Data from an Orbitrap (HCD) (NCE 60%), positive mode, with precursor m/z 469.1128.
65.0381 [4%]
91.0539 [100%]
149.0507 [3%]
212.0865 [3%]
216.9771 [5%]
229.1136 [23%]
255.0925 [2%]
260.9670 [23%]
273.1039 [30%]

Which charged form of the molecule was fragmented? [M+H]+
Best-fit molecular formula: C21H26BrFN2O4
Product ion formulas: 260.9670 C8H7BrFN2O2+; 216.9771 C7H7BrFN2+; 91.0539 C7H7+
The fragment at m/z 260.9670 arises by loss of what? C13H20O2
Anything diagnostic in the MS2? 91.0539 = benzyl/tropylium
Translate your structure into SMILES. CC(C)(C)OC(=O)Nc1cc(Br)c(NCC(O)COCc2ccccc2)cc1F
